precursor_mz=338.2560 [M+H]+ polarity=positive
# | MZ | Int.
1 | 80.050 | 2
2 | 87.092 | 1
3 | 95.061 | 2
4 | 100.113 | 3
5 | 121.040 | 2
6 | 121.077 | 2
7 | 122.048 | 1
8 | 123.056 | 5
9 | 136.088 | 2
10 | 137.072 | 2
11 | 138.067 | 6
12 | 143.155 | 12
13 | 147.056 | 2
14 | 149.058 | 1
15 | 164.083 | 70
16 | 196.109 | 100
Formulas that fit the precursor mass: C15H36N3O3P (-2.1 ppm), C17H31N5O2 (+2.8 ppm), C12H29F2N9 (-7.9 ppm), C22H31N3 (-9.1 ppm); 9 CHNOPSFCl formulas within 10 ppm
Give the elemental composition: C17H31N5O2
rdbe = 5
Top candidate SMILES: COCCn1nc(C)c(NC(=O)N2CCN(C)CC2C(C)C)c1C
Instrument: Bruker timsTOF Pro 2
Energy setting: 40 eV
Collision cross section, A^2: 188.4
